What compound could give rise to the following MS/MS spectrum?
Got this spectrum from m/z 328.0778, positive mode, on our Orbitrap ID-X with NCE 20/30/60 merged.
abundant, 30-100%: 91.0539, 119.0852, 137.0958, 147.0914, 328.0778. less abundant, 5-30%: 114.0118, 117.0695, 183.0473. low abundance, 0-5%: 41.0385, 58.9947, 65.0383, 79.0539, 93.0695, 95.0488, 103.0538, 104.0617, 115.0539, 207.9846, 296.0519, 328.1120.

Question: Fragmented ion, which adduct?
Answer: [M+H]+
Question: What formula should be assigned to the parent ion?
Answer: C13H18N3O3S2+
Question: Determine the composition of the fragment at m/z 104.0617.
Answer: C8H8+
Question: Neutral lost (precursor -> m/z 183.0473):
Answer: C4H7N3OS
Question: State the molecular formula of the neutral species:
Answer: C13H17N3O3S2
Question: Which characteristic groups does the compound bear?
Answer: methoxy, aniline nitrogen, sulfonamide, benzene ring
Question: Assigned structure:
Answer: COCc1nnc(NS(=O)(=O)c2c(C)cc(C)cc2C)s1
